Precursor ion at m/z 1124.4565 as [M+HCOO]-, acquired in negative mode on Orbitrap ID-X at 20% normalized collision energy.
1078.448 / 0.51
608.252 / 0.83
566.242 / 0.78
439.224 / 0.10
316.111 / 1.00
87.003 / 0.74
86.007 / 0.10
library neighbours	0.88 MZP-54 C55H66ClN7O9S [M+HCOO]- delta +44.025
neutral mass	1079.4593
formula	C57H70ClN7O10S
fragments	1078.448 C57H69ClN7O10S-
smiles	CC(=O)N1c2ccc(-c3ccc(C(=O)NCCOCCOCCOCCOCC(=O)NC(C(=O)N4CC(O)CC4C(=O)NCc4ccc(-c5scnc5C)cc4)C(C)(C)C)cc3)cc2C(Nc2ccc(Cl)cc2)CC1C
name	MZP-55
